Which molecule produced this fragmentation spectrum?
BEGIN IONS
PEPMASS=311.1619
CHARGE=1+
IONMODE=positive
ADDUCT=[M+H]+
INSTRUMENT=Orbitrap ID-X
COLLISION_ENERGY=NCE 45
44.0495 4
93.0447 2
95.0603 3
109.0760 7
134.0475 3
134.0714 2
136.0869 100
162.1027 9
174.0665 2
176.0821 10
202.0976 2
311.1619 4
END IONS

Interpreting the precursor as [M+H]+ gives M = 311.1619 - 1.0073, i.e. 310.1546 Da.
How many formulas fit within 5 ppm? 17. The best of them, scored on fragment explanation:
C16H18N6O +1.3 ppm, 100%
C13H19FN6O2 -2.3 ppm, 100%
C14H23N4O2P -4.0 ppm, 100%
Coverage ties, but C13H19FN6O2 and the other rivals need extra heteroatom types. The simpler C16H18N6O is right (+1.3 ppm; RDBE 11).
Reading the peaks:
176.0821 C9H10N3O+, loss of C7H9N3
162.1027 C9H12N3+, loss of C7H7N3O
136.0869 C7H10N3+, loss of C9H9N3O
134.0475 C7H6N2O+, loss of C9H13N4
95.0603 C5H7N2+, loss of C11H12N4O
44.0495 C2H6N+, loss of C14H13N5O
In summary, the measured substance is Cc1cncnc1N1CCN(c2cccc3[nH]c(=O)[nH]c23)CC1, of composition C16H18N6O.
